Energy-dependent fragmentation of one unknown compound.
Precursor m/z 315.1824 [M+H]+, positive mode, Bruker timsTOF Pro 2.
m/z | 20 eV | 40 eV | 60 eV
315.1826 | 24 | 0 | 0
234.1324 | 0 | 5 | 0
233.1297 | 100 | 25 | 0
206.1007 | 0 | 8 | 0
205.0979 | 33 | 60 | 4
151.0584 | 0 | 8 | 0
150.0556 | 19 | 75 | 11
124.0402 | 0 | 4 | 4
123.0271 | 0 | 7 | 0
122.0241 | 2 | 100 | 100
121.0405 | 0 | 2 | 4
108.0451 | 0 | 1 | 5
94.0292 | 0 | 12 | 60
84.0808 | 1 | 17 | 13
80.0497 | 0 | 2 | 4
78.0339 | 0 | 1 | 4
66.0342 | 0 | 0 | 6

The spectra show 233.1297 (C13H17N2O2+) as the strongest signal at low energy, with 122.0241 (C6H4NO2+) taking its place at high energy.
Q: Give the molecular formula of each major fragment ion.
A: 233.1297 C13H17N2O2+, 205.0979 C11H13N2O2+, 150.0556 C8H8NO2+, 122.0241 C6H4NO2+, 94.0292 C5H4NO+, 84.0808 C5H10N+
Q: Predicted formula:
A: C17H22N4O2
Q: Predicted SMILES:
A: CCOc1ncccc1C(=O)N1CCCC1Cn1cc(C)cn1
